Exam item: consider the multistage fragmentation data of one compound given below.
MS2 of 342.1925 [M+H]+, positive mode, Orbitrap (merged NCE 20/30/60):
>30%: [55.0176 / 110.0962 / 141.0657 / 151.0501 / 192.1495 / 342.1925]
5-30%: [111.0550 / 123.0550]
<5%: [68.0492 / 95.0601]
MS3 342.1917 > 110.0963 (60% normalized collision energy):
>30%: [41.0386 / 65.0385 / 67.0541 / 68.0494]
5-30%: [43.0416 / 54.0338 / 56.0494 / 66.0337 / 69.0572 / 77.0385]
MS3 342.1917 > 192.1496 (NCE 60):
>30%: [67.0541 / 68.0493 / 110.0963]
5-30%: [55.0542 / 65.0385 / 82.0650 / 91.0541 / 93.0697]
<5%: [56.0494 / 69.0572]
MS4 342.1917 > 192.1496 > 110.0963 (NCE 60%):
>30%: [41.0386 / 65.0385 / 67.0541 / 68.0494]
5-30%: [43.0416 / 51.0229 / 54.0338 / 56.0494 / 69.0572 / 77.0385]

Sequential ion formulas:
C18H24N5O2+ -(C11H12N4O2)-> C7H12N+
C18H24N5O2+ -(C7H6N2O2)-> C11H18N3+ -(C4H6N2)-> C7H12N+
{"formula": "C18H23N5O2", "smiles": "Cc1cnn(C2CC3CCC(C2)N3C(=O)Cn2cnc(C)cc2=O)c1"}
